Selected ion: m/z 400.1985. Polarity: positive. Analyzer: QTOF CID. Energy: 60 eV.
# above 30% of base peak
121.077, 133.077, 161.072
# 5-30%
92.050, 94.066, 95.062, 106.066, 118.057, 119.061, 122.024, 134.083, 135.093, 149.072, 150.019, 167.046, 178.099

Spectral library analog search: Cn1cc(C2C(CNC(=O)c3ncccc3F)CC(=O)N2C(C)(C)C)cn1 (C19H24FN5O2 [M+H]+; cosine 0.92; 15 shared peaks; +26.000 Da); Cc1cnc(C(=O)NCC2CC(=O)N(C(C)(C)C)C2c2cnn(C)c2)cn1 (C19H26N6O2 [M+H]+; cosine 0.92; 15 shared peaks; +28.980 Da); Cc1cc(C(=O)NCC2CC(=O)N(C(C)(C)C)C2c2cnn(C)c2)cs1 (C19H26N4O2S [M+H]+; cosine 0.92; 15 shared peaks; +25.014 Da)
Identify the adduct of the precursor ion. [M+H]+
Identify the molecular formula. C20H25N5O4
Formula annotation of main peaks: 161.072 C9H9N2O+; 133.077 C8H9N2+; 121.077 C7H9N2+
Which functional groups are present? carboxylic acid; amide; lactam; pyridine; pyrazole
Q: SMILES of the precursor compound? Cn1cc(C2C(CNC(=O)c3cncc(C(=O)O)c3)CC(=O)N2C(C)(C)C)cn1
